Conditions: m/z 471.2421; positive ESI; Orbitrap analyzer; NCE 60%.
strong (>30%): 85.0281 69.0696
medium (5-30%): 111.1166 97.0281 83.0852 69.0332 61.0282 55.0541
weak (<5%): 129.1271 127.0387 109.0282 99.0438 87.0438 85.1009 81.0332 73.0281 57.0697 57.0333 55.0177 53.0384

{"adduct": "[M+H]+", "formula": "C20H38O12", "precursor_ion": "C20H39O12+", "fragments": "85.0281 C4H5O2+; 83.0852 C6H11+; 69.0696 C5H9+; 69.0332 C4H5O+; 55.0541 C4H7+", "diagnostic_ions": "57.0697 = butyl cation", "smiles": "CC(C)CCC(O)CCOC1OC(CO)C(O)C(O)C1OC1OC(CO)C(O)C(O)C1O"}
